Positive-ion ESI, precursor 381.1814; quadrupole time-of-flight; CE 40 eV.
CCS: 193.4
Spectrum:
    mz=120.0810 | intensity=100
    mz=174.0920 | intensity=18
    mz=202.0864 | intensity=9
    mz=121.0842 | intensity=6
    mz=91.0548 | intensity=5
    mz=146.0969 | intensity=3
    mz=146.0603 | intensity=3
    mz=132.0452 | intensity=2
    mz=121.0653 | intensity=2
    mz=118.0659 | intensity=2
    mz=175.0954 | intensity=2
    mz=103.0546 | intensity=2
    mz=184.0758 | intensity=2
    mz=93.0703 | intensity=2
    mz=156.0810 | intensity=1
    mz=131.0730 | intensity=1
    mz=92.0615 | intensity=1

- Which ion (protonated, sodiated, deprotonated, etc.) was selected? [M+H]+
- Which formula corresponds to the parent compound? C22H24N2O4
- What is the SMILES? COC(=O)C(Cc1ccccc1)NC(=O)C1CC(=O)N(c2ccc(C)cc2)C1
- Which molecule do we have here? methyl 2-{[1-(4-methylphenyl)-5-oxopyrrolidin-3-yl]formamido}-3-phenylpropanoate
